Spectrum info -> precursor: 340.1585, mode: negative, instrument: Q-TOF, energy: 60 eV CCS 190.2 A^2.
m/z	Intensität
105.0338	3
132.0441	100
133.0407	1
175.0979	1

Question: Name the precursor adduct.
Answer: [M-H]-
Question: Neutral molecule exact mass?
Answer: 341.1652
Question: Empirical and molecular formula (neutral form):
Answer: C18H20FN5O
Question: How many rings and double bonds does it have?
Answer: 11
Question: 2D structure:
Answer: CC(C)n1ncc2cc(NC(=O)NCCc3ccccc3F)cnc21
